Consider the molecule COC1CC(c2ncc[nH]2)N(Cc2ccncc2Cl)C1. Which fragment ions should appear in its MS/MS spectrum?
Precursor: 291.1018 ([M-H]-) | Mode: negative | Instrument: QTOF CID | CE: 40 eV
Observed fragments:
80.038 46 C4H4N2-
93.047 61 C5H5N2-
106.055 8
107.061 7 C6H7N2-
111.996 13 C5H3ClN-
117.045 58 C7H5N2-
119.063 100
126.011 77 C6H5ClN-
131.049 21
132.058 16
133.067 7
143.061 23 C9H7N2-
144.056 9 C8H6N3-
151.009 8
165.025 24
191.039 8 C10H8ClN2-
194.073 11
221.084 7 C13H9N4-
223.099 7 C13H11N4-
Ion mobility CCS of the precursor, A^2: 166.3
